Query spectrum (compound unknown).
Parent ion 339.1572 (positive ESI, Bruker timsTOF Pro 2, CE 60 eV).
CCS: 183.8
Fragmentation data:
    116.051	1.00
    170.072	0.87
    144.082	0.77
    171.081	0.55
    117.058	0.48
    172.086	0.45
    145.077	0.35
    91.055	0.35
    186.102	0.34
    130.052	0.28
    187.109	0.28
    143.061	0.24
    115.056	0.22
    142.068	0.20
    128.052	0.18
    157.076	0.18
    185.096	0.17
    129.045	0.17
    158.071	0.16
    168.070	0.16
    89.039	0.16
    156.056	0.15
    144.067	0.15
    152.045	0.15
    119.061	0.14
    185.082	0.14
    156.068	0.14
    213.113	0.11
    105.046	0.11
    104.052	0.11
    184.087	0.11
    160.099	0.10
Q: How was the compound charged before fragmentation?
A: [M+H]+
Q: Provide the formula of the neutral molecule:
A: C17H18N6O2
Q: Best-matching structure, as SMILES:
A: Cc1nn(C)c2nc(C3CC3)cc(C(=O)Nc3nccn(C)c3=O)c12
Q: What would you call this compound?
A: 6-cyclopropyl-1,3-dimethyl-N-(4-methyl-3-oxo-3,4-dihydropyrazin-2-yl)-1H-pyrazolo[3,4-b]pyridine-4-carboxamide
